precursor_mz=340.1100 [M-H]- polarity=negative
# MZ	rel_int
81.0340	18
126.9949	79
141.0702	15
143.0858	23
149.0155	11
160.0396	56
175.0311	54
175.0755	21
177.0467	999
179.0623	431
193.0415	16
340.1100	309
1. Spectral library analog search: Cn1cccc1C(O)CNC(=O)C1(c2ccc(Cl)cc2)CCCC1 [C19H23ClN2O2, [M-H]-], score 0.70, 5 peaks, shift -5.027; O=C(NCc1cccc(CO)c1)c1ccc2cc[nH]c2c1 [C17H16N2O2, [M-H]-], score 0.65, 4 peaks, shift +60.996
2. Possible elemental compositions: C12H21ClF5NO2 (-2.4 ppm), C20H20ClNO2 (-2.9 ppm), C13H16F5N3O2 (+3.0 ppm), C14H25Cl2NO4 (+3.6 ppm), C15H17F2N3O4 (-4.2 ppm); 33 CHNOPSFCl formulas within 5 ppm
3. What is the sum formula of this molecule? C20H20ClNO2
4. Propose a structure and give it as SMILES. CC(=O)c1cccc(NC(=O)C2(c3ccc(Cl)cc3)CCCC2)c1
5. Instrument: Orbitrap ID-X
6. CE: 30% (normalized)
